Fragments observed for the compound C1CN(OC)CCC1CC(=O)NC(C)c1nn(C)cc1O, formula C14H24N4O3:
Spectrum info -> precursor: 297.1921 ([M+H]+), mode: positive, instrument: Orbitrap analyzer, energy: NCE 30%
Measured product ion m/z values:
- ABUNDANT: 125.0708
- LESS ABUNDANT: 156.1018 173.1286
- LOW ABUNDANCE: 82.0650 196.1445
